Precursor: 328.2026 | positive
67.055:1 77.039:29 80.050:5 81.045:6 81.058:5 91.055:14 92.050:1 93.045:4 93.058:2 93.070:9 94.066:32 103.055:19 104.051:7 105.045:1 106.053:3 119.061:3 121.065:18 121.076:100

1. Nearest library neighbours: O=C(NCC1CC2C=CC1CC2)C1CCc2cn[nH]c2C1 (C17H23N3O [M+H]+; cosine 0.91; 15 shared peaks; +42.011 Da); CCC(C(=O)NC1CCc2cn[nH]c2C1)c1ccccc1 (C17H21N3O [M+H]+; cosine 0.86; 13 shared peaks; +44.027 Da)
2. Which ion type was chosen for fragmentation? [M+H-2H2O]+
3. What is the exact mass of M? 363.2158
4. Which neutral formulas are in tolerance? C12H29N9O2S (-0.1 ppm), C19H35ClFNS (+0.5 ppm), C19H29N3O4 (+1.8 ppm), C15H31FN5O2P (-9.6 ppm); 30 CHNOPSFCl formulas within 10 ppm
5. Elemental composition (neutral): C19H29N3O4
6. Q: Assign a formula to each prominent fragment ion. 121.076 C7H9N2+; 121.065 C8H9O+; 104.051 C7H6N+; 94.066 C6H8N+; 93.070 C7H9+; 91.055 C7H7+; 80.050 C5H6N+; 77.039 C6H5+
7. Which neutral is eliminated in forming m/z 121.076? C12H17NO2
8. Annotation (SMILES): Cc1cn(C)c(CC(=O)N2CC(O)CC2C)c1C(=O)N1CC(O)CC1C
9. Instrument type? Bruker timsTOF Pro 2
10. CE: 60 eV
11. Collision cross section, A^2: 177.8
